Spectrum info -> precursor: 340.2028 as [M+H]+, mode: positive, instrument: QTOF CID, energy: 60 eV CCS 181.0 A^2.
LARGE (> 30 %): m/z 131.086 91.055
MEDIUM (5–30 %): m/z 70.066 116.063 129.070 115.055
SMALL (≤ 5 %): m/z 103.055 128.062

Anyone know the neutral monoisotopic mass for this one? 339.1947. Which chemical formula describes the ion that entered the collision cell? C20H26N3O2+. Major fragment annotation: 131.086 C10H11+; 91.055 C7H7+; 70.066 C4H8N+. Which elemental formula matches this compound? C20H25N3O2. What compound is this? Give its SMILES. CC(C)c1nc(C2CCCN2C(=O)C2CCCc3ccccc32)no1. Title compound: 5-(propan-2-yl)-3-[1-(1,2,3,4-tetrahydronaphthalene-1-carbonyl)pyrrolidin-2-yl]-1,2,4-oxadiazole.
